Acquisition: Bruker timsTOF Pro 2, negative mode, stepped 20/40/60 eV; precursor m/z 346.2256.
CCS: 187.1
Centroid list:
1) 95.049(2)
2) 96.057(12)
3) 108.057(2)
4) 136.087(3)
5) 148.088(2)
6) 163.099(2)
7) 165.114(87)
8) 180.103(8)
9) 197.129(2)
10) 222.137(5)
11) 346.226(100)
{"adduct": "[M-H]-", "neutral_mass": "347.2321", "precursor_ion": "C18H28N5O2-", "fragments": "222.137 C10H16N5O-; 180.103 C10H14NO2-; 165.114 C8H13N4-; 96.057 C4H6N3-", "formula": "C18H29N5O2", "rdbe": "7", "groups": "amide; piperidine", "smiles": "N1(C(=O)CNC(=O)CCC2CCCC2)CCCC(c2n[nH]c(C)n2)C1", "name": "3-cyclopentyl-N-{2-[3-(5-methyl-1H-1,2,4-triazol-3-yl)piperidin-1-yl]-2-oxoethyl}propanamide"}
